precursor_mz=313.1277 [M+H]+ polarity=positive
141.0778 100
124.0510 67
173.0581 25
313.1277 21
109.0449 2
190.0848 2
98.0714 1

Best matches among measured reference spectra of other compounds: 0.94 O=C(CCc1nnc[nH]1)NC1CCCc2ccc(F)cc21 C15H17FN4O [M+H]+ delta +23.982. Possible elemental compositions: C14H15F3N4O (+2.0 ppm), C16H21FO3S (+2.8 ppm), C13H26Cl2N2S (+3.4 ppm), C12H21FO8 (-5.2 ppm), C8H18ClFN8O2 (-6.7 ppm); 43 CHNOPSFCl formulas within 10 ppm. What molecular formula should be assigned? C14H15F3N4O. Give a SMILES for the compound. Cn1ccc(NC(=O)NC(C)(c2ccccc2)C(F)(F)F)n1. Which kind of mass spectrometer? Bruker timsTOF Pro 2. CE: 20 eV. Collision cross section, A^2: 163.6.
